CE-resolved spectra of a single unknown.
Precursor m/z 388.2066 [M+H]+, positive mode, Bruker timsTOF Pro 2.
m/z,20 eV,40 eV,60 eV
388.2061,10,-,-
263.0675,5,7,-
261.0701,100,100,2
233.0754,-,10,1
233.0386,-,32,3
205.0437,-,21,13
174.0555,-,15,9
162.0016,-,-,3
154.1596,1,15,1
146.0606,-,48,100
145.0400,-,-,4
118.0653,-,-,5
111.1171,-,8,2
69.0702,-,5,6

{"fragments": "233.0754 C12H13N2OS+, 205.0437 C10H9N2OS+, 154.1596 C10H20N+", "formula": "C21H29N3O2S", "smiles": "CCn1c(SC(C)C(=O)NC2CCCC(C)C2C)nc2ccccc2c1=O"}
